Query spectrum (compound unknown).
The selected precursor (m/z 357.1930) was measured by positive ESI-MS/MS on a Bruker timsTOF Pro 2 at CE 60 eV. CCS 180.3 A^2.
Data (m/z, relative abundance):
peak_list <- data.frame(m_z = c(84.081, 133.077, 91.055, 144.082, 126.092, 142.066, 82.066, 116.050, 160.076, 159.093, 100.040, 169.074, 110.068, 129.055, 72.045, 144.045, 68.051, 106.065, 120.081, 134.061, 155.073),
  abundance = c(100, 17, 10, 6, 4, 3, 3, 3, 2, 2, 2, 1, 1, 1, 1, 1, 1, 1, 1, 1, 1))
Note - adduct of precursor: [M+H]+
Q: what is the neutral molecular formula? C19H24N4O3
Output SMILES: CC(=O)N1CCC(NC(=O)CCc2nc(-c3ccc(C)cc3)no2)CC1
Name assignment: N-(1-acetylpiperidin-4-yl)-3-[3-(4-methylphenyl)-1,2,4-oxadiazol-5-yl]propanamide
